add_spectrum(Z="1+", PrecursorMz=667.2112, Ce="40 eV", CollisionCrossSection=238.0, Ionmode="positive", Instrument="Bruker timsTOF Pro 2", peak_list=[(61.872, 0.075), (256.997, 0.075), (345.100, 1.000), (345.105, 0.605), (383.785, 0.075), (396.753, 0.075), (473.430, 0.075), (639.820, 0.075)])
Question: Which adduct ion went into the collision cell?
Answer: [2M+Na]+
Question: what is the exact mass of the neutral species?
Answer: 322.1100
Question: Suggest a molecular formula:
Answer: C14H18N4O3S
